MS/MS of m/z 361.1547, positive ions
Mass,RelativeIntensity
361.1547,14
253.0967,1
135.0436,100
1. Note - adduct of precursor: [M+H]+
2. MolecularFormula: C22H20N2O3
3. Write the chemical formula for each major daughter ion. 135.0436 C8H7O2+
4. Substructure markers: 135.0436 = methylenedioxybenzyl or methoxybenzoyl
5. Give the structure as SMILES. COc1ccccc1C(=O)Nc1cccc(NC(=O)c2cccc(C)c2)c1
6. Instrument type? Orbitrap ID-X
7. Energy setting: NCE 20
